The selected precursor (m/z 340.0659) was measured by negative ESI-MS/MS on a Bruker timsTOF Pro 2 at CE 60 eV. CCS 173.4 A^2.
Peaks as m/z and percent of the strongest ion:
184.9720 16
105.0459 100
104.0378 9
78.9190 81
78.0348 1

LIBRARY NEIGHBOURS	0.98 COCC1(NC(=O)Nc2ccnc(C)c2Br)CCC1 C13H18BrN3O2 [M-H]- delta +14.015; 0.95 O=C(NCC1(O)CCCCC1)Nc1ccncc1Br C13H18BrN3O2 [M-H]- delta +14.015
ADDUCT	[M-H]-
FORMULA	C14H20BrN3O2
SMILES	N(CC1(C)CCCCO1)C(=O)Nc1ccnc(C)c1Br
